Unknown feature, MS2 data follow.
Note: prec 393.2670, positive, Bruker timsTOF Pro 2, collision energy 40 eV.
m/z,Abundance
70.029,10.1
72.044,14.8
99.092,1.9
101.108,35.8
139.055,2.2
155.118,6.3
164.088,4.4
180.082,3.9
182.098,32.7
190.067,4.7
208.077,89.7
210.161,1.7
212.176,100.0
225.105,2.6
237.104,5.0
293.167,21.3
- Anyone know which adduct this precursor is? [M+H]+
- Determine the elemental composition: C21H33FN4O2
- Which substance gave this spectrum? 2-(3-fluorophenyl)-N-[3-methyl-2-(4-methylpiperazin-1-yl)butyl]morpholine-4-carboxamide
- Structure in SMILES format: CC(C)C(CNC(=O)N1CCOC(c2cccc(F)c2)C1)N1CCN(C)CC1
